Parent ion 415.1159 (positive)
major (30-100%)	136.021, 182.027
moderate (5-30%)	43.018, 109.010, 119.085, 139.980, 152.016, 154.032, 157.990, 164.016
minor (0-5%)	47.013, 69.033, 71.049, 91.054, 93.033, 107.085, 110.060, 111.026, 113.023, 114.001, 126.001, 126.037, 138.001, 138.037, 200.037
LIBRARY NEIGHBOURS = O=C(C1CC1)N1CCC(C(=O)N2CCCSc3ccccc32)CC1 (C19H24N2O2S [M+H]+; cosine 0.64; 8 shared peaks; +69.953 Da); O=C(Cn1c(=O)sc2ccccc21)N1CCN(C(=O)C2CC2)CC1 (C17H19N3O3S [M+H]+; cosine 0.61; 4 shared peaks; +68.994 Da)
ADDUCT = [M+NH4]+
CANDIDATE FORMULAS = C14H8F5N9 (-0.5 ppm), C15H16ClF4N3O3 (+1.1 ppm), C17H19NO8S (-2.7 ppm), C16H12ClN9O2 (+4.6 ppm), C10H25ClN3O7PS (-4.7 ppm); 87 CHNOPSFCl formulas within 5 ppm
FORMULA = C17H19NO8S
FRAGMENTS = 182.027 C8H8NO2S+; 164.016 C8H6NOS+; 154.032 C7H8NOS+; 136.021 C7H6NS+; 43.018 C2H3O+
GROUPS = ester; lactam; alcohol; thioether
SMILES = Cc1oc(=O)oc1COC(=O)C1=C(C2CCCO2)SC2C(C(C)O)C(=O)N12
NAME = Faropenem daloxate
INSTRUMENT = Orbitrap ID-X
COLLISION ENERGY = NCE 60%
